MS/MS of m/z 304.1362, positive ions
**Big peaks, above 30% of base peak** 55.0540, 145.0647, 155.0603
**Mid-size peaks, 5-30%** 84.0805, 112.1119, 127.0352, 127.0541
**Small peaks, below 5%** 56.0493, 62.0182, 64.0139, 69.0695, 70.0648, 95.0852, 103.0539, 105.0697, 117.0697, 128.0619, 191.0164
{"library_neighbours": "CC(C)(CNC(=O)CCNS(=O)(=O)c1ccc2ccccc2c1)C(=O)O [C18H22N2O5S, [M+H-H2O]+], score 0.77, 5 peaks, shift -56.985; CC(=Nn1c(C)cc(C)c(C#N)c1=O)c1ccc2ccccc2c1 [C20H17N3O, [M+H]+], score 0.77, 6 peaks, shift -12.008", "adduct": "[M+H]+", "neutral_mass": "303.1293", "formula": "C17H21NO2S", "diagnostic_ions": "84.0805 = tetrahydropyridinium (piperidine type)", "rdbe": "8", "name": "2-ethyl-1-(2-naphthylsulfonyl)piperidine", "smiles": "CCC1CCCCN1S(=O)(=O)c1ccc2ccccc2c1", "instrument": "Orbitrap ID-X", "collision_energy": "NCE 60"}
